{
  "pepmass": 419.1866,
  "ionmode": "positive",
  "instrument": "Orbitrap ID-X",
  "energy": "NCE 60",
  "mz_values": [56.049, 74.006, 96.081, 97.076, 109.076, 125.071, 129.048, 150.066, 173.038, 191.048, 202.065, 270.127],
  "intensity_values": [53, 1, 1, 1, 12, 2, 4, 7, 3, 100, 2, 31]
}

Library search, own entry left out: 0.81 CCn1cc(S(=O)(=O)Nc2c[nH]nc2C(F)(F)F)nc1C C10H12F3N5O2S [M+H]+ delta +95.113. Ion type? [M+H]+. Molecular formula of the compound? C19H26N6O3S. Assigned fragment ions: 270.127 C12H20N3O2S+, 150.066 C7H8N3O+, 129.048 C5H9N2S+, 109.076 C6H9N2+, 56.049 C3H6N+. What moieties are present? sulfonamide; piperidine; imidazole. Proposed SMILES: O(CC1CCN(S(=O)(=O)c2cn(CC)c(C)n2)CC1)c1ccc2nc(C)cn2n1.
